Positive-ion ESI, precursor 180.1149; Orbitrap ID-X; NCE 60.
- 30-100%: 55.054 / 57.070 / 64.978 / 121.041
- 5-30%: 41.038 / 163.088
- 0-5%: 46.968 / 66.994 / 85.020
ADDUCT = [M+H]+
NEUTRAL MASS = 179.1075
NEUTRAL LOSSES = H3N (ammonia) to 163.088
FORMULA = C7H18NO2P
CLASS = Organophosphorus compounds
SMILES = CCCCP(=O)(O)CCCN
